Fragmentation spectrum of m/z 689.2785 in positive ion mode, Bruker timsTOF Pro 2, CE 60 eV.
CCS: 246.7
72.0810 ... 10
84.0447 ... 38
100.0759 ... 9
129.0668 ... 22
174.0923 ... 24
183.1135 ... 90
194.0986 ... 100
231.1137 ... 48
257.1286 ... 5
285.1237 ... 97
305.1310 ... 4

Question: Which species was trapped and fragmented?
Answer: [2M+H]+
Question: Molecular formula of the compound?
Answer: C16H19F3N2O3
Question: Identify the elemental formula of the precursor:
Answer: C32H39F6N4O6+
Question: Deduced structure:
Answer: CCC(CNC(=O)C1CCC(=O)N1)Oc1ccccc1C(F)(F)F
Question: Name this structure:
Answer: (2R)-5-oxo-N-{2-[2-(trifluoromethyl)phenoxy]butyl}pyrrolidine-2-carboxamide
